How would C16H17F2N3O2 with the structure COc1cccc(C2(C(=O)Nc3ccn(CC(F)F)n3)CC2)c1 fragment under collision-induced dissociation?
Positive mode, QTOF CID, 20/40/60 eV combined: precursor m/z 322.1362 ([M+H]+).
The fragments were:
> 91.055; 41
> 103.055; 4 [C8H7+]
> 104.063; 5
> 107.050; 10
> 115.055; 20
> 117.071; 11
> 119.086; 5
> 128.063; 3
> 131.050; 9
> 132.058; 14
> 147.081; 61
> 158.060; 4 [C10H8NO+]
> 174.086; 3 [C7H10F2N3+]
> 175.077; 7 [C11H11O2+]
> 238.099; 2
> 239.106; 3
> 261.108; 3
> 289.104; 4 [C15H13F2N3O+]
> 304.127; 69 [C16H16F2N3O+]
> 322.137; 100 [C16H18F2N3O2+]
